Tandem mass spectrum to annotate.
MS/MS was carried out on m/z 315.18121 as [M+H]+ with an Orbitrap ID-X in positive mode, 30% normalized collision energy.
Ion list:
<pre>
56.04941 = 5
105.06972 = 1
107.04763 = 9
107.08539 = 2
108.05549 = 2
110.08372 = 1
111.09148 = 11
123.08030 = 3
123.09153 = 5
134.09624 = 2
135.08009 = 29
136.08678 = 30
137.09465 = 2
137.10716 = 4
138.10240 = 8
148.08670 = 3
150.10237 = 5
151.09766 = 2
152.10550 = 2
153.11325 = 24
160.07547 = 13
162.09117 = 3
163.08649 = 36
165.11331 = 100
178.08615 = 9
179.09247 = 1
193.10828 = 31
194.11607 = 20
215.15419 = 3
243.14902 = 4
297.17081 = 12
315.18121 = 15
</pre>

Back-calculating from [M+H]+, 315.18121 - 1.0073 yields a neutral mass of 314.1739 Da.
Even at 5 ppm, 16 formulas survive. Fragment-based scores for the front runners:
C17H22N4O2 -1.1 ppm, 100%
C12H23ClN8 +1.6 ppm, 81%
C10H22N10S -3.3 ppm, 58%
C10H19FN10O +3.8 ppm, 95%
C14H23FN4O3 -4.7 ppm, 92%
Under C17H22N4O2, m/z 178.08615 reads as C10H12NO2+; under C10H19FN10O it has no valid formula.
Note: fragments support C17H22N4O2 best. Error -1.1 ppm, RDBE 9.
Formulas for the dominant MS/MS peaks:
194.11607 C9H14N4O+, loss of C8H9O
193.10828 C9H13N4O+, loss of C8H10O
165.11331 C8H13N4+, loss of C9H10O2
163.08649 C9H11N2O+, loss of C8H12N2O
153.11325 C7H13N4+, loss of C10H10O2
136.08678 C7H10N3+, loss of C10H13NO2
135.08009 C9H11O+, loss of C8H12N4O
Fragment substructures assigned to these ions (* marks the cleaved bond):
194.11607 *CC(=O)NN=Cc1cn(CC)nc1C
193.10828 *CC(=O)NN=Cc1cn(CC)nc1C
153.11325 *NN=Cc1cn(CC)nc1C
136.08678 *N=Cc1cn(CC)nc1C
On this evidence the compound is 2-(2,3-dimethylphenoxy)-N'-[(E)-(1-ethyl-3-methyl-1H-pyrazol-4-yl)methylidene]acetohydrazide (C17H22N4O2), SMILES CCn1cc(C=NNC(=O)COc2cccc(C)c2C)c(C)n1.
